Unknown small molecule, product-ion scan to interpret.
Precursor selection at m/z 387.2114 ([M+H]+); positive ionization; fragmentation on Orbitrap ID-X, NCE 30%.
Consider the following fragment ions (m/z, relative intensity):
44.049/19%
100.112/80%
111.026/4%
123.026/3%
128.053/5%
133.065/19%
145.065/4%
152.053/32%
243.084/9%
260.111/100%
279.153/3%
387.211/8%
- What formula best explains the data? C22H30N2O2S
- What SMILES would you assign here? CCC(C)CNCC(=O)N1CCc2sccc2C1COc1cccc(C)c1
- Can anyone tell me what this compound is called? RU-SKI 43
